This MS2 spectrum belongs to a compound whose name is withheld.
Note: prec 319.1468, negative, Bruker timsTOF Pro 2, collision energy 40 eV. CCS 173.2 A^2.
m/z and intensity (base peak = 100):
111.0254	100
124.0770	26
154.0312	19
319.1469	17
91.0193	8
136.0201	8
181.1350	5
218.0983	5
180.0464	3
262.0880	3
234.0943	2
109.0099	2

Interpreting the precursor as [M-H]- gives M = 319.1468 + 1.0073, i.e. 320.1541 Da.
Of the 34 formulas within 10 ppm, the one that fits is C17H21FN2O3 (+1.4 ppm, RDBE 8).
Going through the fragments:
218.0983 C13H13FNO-, loss of C4H7NO2
181.1350 C10H17N2O-, loss of C7H3FO2
154.0312 C7H5FNO2-, loss of C10H15NO
136.0201 C7H3FNO-, loss of C10H17NO2
124.0770 C7H10NO-, loss of C10H10FNO2
111.0254 C6H4FO-, loss of C11H16N2O2
91.0193 C6H3O-, loss of C11H17FN2O2
Which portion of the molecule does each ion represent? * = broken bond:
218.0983 *c1ccc(F)cc1C(=O)NC1CCCC(*)C1
181.1350 *NC1CCCC(C(=O)NC2CC2)C1
154.0312 *NC(=O)c1cc(F)ccc1O
136.0201 *NC(=O)c1cc(F)ccc1*
Annotation: Fc1ccc(O)c(C(=O)NC2CCCC(C(=O)NC3CC3)C2)c1, C17H21FN2O3
